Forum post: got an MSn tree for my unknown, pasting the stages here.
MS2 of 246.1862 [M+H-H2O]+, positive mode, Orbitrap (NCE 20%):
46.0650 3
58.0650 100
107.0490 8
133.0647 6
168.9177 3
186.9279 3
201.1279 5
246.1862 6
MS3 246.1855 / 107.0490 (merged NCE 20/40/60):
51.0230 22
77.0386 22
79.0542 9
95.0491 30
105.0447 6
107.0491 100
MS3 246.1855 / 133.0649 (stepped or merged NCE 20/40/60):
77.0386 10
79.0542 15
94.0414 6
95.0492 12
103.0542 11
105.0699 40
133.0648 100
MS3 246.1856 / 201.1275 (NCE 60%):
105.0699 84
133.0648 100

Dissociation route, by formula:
C16H24NO+, minus C9H17N gives C7H7O+
C16H24NO+, minus C7H15N gives C9H9O+
C16H24NO+, minus C2H7N gives C14H17O+
Formula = C16H25NO2
Class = Organooxygen compounds / Alcohols and polyols
Name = Desvenlafaxine
Smiles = c1cc(O)ccc1C(CN(C)C)C1(O)CCCCC1
